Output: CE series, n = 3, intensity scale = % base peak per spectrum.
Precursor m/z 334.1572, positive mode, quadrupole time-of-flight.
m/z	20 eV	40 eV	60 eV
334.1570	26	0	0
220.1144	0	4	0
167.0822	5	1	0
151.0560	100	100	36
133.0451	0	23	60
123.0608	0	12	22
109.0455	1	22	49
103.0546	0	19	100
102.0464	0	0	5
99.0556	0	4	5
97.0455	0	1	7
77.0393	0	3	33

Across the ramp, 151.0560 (C9H8FO+) is the base peak at the low end and 103.0546 (C8H7+) at the high end.
1. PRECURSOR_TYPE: [M+H]+
2. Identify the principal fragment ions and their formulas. 151.0560 C9H8FO+, 133.0451 C9H6F+, 123.0608 C8H8F+, 109.0455 C7H6F+, 103.0546 C8H7+
3. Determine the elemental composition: C17H20FN3O3
4. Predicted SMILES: CCc1ccc(F)cc1C(=O)NC1COCC1Oc1cnn(C)c1
5. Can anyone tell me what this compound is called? 2-ethyl-5-fluoro-N-[(3S,4S)-4-[(1-methyl-1H-pyrazol-4-yl)oxy]oxolan-3-yl]benzamide
